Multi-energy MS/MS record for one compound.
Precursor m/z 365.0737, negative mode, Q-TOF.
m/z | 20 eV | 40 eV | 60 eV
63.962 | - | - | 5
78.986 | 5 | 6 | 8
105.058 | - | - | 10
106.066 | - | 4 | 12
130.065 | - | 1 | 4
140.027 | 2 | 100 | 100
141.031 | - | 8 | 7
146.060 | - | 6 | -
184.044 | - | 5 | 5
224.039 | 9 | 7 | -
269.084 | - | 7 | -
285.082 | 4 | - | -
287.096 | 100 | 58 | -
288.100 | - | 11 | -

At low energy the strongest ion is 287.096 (C16H16ClN2O-), but at high energy 140.027 (C7H7ClN-) outgrows it.
adduct: [M-H]-
fragments: 287.096 C16H16ClN2O-; 140.027 C7H7ClN-; 106.066 C7H8N-
formula: C17H19ClN2O3S
smiles: Cc1ccc(N(CC(=O)Nc2ccc(Cl)cc2C)S(C)(=O)=O)cc1
